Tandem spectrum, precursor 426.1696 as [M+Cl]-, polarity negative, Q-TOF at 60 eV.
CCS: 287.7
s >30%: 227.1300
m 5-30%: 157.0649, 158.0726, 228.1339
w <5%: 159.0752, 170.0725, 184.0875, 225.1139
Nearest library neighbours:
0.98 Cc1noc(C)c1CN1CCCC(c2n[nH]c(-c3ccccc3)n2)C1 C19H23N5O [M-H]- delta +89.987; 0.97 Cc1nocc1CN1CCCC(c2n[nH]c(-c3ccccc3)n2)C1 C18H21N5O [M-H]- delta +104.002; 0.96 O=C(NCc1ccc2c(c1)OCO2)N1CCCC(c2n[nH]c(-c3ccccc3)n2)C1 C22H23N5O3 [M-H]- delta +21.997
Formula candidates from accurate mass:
C16H32F3NO4S (-0.6 ppm), C17H26ClN9 (+0.6 ppm), C22H25N5O2 (-1.6 ppm), C14H27ClFN9O (-2.3 ppm), C19H28F3NO4 (+8.1 ppm); 62 CHNOPSFCl formulas within 10 ppm
Proposed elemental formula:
C22H25N5O2
Predicted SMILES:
O=C(NCc1cccc(CO)c1)N1CCCC(c2n[nH]c(-c3ccccc3)n2)C1
